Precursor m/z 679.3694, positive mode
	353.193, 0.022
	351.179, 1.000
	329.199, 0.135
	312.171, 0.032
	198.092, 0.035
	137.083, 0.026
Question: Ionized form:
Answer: [2M+Na]+
Question: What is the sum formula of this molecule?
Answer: C18H24N4O2
Question: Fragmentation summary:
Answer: 351.179 C18H24N4NaO2+, 312.171 C18H22N3O2+, 198.092 C13H12NO+
Question: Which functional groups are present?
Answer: amide, benzene ring
Question: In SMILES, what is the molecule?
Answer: Cc1nnc2n1CCN(C(=O)COc1ccccc1C(C)(C)C)C2
Question: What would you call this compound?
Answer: 2-(2-tert-butylphenoxy)-1-{3-methyl-5H,6H,7H,8H-[1,2,4]triazolo[4,3-a]pyrazin-7-yl}ethan-1-one
Question: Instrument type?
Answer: Bruker timsTOF Pro 2
Question: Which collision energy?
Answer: stepped 20/40/60 eV
Question: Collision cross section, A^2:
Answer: 259.9
